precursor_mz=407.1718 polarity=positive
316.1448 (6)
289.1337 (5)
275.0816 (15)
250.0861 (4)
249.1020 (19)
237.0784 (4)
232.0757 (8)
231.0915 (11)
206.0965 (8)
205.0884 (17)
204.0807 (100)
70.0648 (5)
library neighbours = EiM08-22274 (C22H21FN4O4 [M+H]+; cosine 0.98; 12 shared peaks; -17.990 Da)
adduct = [M+H]+
formula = C22H22N4O4
fragments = 316.1448 C20H18N3O+, 275.0816 C17H11N2O2+, 249.1020 C16H13N2O+, 232.0757 C16H10NO+, 231.0915 C16H11N2+, 206.0965 C15H12N+, 205.0884 C15H11N+, 204.0807 C15H10N+
rdbe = 14
class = Organoheterocyclic compounds > Quinolines and derivatives > Phenylquinolines
smiles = NC(=O)NCCCC(NC(=O)c1cc(-c2ccccc2)nc2ccccc12)C(=O)O
name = EiM08-12208
instrument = Orbitrap ID-X
collision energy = NCE 60%
